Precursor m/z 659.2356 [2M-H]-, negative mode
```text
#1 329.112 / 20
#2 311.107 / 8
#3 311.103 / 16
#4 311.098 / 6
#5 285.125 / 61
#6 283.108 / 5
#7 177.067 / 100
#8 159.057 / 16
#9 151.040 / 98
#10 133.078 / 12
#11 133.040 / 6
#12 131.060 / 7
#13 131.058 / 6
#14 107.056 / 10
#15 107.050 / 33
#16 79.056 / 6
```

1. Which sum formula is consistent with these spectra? C17H18N2O5
2. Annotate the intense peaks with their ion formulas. 285.125 C16H17N2O3-, 177.067 C9H9N2O2-, 151.040 C8H7O3-
3. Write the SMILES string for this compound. O=C(O)C1CC=CCC1C(=O)Nc1ccc(N2CCOC2=O)cc1
4. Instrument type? Bruker timsTOF Pro 2
5. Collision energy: 60 eV
6. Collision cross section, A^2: 245.7
